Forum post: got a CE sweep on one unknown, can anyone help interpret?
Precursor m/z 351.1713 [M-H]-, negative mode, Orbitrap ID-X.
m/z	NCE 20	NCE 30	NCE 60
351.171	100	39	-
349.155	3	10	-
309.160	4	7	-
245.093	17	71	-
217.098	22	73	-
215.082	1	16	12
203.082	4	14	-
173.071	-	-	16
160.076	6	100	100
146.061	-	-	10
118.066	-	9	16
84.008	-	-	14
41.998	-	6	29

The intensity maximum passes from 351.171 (C21H23N2O3-) at low energy to 160.076 (C10H10NO-) at high energy.
Question: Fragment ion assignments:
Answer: 245.093 C13H13N2O3-; 217.098 C12H13N2O2-; 215.082 C12H11N2O2-; 203.082 C11H11N2O2-; 173.071 C10H9N2O-; 160.076 C10H10NO-; 146.061 C9H8NO-; 118.066 C8H8N-
Question: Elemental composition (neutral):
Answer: C21H24N2O3
Question: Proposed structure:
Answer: CC(=O)N1CCc2cc(C(=O)NCC(O)c3cc(C)cc(C)c3)ccc21
